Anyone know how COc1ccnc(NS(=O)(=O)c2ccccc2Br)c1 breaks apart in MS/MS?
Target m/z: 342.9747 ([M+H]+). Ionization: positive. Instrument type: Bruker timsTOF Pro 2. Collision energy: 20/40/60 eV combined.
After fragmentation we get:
intermediate, 5-30%: 154.9494 [C6H4Br+], 123.0557 [C6H7N2O+], 108.0447 [C6H6NO+], 97.0523, 94.0526 [C5H6N2+], 93.0449 [C5H5N2+], 82.0289, 78.0338 [C5H4N+]
dominant, above 30% of base peak: 342.9749 [C12H12BrN2O3S+], 124.0635 [C6H8N2O+], 95.0605 [C5H7N2+]
